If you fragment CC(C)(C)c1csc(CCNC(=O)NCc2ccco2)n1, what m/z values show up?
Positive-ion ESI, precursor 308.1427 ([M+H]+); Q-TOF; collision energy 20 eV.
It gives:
81.034|3.9 <C5H5O+>
168.085|10.6 <C9H14NS+>
185.111|8.5 <C9H17N2S+>
211.091|100.0 <C10H15N2OS+>
213.086|5.2
308.143|10.5 <C15H22N3O2S+>
Ion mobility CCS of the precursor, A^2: 172.7
